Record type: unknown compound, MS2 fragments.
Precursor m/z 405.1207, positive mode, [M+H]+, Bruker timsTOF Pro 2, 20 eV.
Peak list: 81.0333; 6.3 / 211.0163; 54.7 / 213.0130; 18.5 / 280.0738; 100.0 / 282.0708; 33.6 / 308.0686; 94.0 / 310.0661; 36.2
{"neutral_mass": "404.1139", "precursor_ion": "C20H22ClN2O5+", "fragments": "308.0686 C15H15ClNO4+; 280.0738 C14H15ClNO3+; 211.0163 C10H8ClO3+", "formula": "C20H21ClN2O5", "rdbe": "11", "groups": "amide, benzene ring, pyrrolidine, furan, aryl chloride", "name": "1-(9-chloro-3,4-dihydro-2H-1,5-benzodioxepine-7-carbonyl)-N-[(furan-2-yl)methyl]pyrrolidine-2-carboxamide", "smiles": "O=C(NCc1ccco1)C1CCCN1C(=O)c1cc(Cl)c2c(c1)OCCCO2"}
